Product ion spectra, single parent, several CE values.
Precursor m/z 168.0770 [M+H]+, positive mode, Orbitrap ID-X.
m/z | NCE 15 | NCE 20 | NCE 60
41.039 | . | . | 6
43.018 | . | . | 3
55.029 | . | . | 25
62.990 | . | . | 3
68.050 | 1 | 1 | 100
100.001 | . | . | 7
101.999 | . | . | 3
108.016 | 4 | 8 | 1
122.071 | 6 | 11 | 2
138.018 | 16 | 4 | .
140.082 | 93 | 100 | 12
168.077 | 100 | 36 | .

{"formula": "C7H9N3O2", "smiles": "O=C(O)Cc1nc(C2CC2)n[nH]1"}
